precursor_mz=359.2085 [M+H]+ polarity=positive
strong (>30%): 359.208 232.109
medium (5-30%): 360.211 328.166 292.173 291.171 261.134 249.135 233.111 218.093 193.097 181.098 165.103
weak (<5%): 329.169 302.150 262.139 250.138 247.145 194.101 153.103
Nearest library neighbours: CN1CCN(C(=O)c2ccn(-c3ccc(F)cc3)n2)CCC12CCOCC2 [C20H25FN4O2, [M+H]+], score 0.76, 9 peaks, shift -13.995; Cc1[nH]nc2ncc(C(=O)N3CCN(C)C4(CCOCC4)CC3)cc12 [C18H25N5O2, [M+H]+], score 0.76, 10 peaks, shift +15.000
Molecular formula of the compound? C19H26N4O3
Any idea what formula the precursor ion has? C19H27N4O3+
Key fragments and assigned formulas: 328.166 C18H22N3O3+; 291.171 C16H23N2O3+; 261.134 C13H17N4O2+; 249.135 C12H17N4O2+; 232.109 C12H14N3O2+; 218.093 C11H12N3O2+; 193.097 C10H13N2O2+; 181.098 C9H13N2O2+
What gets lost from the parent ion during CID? CH5N (methylamine) to 328.166
Hydrogen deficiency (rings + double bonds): 9
What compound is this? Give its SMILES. CN1CCN(C(=O)c2ccc(Cn3cccn3)o2)CCC12CCOCC2
MS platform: Bruker timsTOF Pro 2
CE: 20 eV
CCS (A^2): 180.3
